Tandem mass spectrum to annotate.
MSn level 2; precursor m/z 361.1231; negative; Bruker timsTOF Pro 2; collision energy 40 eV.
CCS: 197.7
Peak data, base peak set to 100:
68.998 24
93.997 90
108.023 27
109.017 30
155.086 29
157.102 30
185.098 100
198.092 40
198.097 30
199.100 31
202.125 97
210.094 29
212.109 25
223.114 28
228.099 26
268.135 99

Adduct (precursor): [M-H]-. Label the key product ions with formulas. 268.135 C17H18NO2-; 202.125 C13H16NO-; 185.098 C13H13O-. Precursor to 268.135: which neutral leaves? CH3NO2S. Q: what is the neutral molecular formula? C18H22N2O4S. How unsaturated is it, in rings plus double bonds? 9. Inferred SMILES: CCc1ccc(CN(C(=O)c2coc(S(=O)(=O)NC)c2)C2CC2)cc1. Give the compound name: N-cyclopropyl-N-[(4-ethylphenyl)methyl]-5-(methylsulfamoyl)furan-3-carboxamide.
